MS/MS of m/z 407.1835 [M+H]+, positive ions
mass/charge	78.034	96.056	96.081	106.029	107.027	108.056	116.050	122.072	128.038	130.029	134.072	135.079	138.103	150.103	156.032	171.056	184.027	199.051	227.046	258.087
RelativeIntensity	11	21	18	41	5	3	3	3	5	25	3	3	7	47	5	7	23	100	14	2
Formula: C21H22N6O3
Fragments: 227.046 C12H7N2O3+, 199.051 C11H7N2O2+, 150.103 C8H12N3+, 138.103 C7H12N3+, 96.056 C4H6N3+
Groups: amide; pyridine; furan
Smiles: Cc1noc2nc(-c3ccco3)cc(C(=O)N(C)Cc3nnc4n3CCCCC4)c12
Instrument: Bruker timsTOF Pro 2
Collision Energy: 60 eV
Ccs: 201.0
